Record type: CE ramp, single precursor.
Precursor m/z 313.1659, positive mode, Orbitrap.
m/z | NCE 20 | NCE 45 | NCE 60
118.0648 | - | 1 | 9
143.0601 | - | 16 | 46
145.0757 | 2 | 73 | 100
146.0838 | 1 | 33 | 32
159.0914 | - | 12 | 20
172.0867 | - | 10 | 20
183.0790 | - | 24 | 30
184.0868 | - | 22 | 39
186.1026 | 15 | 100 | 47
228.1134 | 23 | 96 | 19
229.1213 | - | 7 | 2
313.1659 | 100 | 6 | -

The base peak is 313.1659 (C17H21N4O2+) when the collision energy is low and 145.0757 (C9H9N2+) when it is high.
ADDUCT	[M+H]+
FORMULA	C17H20N4O2
SMILES	C1CN(c2nc3ccccc3nc2C)CC(C(=O)NC2CC2)O1
